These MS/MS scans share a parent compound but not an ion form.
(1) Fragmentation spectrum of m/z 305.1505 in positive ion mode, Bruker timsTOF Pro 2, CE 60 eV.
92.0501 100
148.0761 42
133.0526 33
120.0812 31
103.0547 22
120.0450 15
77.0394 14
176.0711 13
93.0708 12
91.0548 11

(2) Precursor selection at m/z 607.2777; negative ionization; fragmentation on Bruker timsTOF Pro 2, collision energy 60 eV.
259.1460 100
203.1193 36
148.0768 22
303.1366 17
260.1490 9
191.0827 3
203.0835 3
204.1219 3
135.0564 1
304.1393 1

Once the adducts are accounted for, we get 304.1432 from 305.1505 as [M+H]+; 304.1425 from 607.2777 as [2M-H]-.
Question: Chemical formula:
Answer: C16H20N2O4
Question: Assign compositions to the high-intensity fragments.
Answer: from the [M+H]+ precursor, 148.0761 C9H10NO+, 133.0526 C8H7NO+, 120.0812 C8H10N+, 120.0450 C7H6NO+, 92.0501 C6H6N+
Question: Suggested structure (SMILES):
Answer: CCC(=O)Nc1cccc(C(=O)N2CC(C)C(C(=O)O)C2)c1
